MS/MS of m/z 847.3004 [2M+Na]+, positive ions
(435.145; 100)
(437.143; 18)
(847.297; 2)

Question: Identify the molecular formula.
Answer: C23H25ClN2O3
Question: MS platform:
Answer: Bruker timsTOF Pro 2
Question: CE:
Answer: 20 eV
Question: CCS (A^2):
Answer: 279.4
